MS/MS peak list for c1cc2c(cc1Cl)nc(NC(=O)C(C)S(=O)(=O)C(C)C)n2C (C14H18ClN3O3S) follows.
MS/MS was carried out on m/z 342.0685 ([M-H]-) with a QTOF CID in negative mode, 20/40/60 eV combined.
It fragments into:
342.068: 100 | 93.001: 46 | 135.048: 23 | 180.033: 19 | 165.010: 8 | 63.962: 4 | 234.044: 3 | 236.060: 3
Collision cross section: 178.6
